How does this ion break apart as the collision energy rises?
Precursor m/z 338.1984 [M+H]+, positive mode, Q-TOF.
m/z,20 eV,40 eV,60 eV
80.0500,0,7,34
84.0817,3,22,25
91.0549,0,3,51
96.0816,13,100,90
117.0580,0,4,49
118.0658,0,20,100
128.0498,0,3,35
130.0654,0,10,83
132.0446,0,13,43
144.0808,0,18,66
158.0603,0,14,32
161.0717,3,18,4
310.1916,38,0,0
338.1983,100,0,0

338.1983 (C19H24N5O+) is most intense at low collision energy but is overtaken by 118.0658 (C8H8N+) at high collision energy.
1. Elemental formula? C19H23N5O
2. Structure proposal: O=C(c1cn(CC2CC2)nn1)N1CC2CCCN2Cc2ccccc21
